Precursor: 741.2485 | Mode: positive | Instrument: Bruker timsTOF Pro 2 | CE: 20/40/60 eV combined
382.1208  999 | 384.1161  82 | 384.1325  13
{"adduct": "[2M+Na]+", "formula": "C18H21N3O3S"}
